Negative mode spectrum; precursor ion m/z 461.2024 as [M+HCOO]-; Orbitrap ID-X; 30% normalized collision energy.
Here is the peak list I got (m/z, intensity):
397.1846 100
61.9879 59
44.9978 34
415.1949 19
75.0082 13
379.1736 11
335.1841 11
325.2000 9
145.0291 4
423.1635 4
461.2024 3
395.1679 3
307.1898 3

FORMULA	C20H32O9
SMILES	CC1C(O)C(O)C2C3(C)C(O)C(O)CC(C)(O)C3CC3OC(=O)C(O)C1(O)C32C
